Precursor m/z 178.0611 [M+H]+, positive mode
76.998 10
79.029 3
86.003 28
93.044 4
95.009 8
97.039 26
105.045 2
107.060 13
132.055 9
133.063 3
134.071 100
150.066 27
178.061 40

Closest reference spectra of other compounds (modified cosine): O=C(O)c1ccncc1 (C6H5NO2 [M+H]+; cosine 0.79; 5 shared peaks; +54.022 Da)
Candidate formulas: C8H7N3O2 (0.0 ppm)
Give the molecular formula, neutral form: C8H7N3O2
Q: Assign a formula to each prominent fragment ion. 150.066 C7H8N3O+; 134.071 C7H8N3+; 132.055 C7H6N3+
Translate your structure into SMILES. C(=O)(O)c1c(C)nc2ncccn12
Which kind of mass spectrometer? Orbitrap ID-X
Which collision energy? NCE 45%
